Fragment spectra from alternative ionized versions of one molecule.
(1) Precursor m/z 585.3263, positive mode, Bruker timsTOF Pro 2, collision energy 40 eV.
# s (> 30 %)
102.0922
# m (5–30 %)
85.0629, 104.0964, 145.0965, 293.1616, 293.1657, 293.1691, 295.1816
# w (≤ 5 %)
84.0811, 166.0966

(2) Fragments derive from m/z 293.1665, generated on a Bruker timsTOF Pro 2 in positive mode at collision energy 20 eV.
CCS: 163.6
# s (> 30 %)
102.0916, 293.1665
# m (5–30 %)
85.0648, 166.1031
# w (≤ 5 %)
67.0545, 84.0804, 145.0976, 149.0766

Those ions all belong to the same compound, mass 292.1595 from 585.3263 as [2M+H]+; 292.1592 from 293.1665 as [M+H]+.
{"formula": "C16H21FN2O2", "fragments": "from the [M+H]+ precursor, 166.1031 C10H13FN+; 102.0916 C5H12NO+; 85.0648 C5H9O+", "name": "3-{[1-(3-fluorophenyl)cyclopropyl]methyl}-1-(oxan-3-yl)urea", "smiles": "O=C(NCC1(c2cccc(F)c2)CC1)NC1CCCOC1"}
